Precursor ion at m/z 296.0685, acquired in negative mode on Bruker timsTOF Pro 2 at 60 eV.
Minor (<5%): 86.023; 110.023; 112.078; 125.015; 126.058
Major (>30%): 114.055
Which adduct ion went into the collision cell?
[M-H]-
Give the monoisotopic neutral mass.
297.0768
Possible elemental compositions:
C7H13ClFN7O3 (+1.8 ppm), C14H16ClNO4 (-3.4 ppm), C13H13F2N3OS (+3.5 ppm), C10H20ClN3OS2 (+7.2 ppm); 43 CHNOPSFCl formulas within 10 ppm
What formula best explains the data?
C14H16ClNO4
In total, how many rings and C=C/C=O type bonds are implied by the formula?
7
Structural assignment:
c1(COCC(=O)N2CCCC2C(=O)O)ccccc1Cl
